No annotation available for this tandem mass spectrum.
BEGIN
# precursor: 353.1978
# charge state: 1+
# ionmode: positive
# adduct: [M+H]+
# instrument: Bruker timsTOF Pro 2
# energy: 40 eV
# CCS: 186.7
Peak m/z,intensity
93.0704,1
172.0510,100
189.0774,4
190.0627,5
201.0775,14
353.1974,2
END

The [M+H]+ assignment implies a neutral mass of 353.1978 - 1.0073 = 352.1905 Da.
42 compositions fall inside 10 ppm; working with C20H24N4O2 (+1.7 ppm; RDBE 11).
Fragments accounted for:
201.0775 C10H9N4O+, loss of C10H16O
190.0627 C9H8N3O2+, loss of C11H17N
189.0774 C9H9N4O+, loss of C11H16O
172.0510 C9H6N3O+, loss of C11H19NO
Compound: O=C(c1ncn(-c2ccccc2)n1)N1CC2(CCOCC2)C2CCCC21; Formula: C20H24N4O2
Stereo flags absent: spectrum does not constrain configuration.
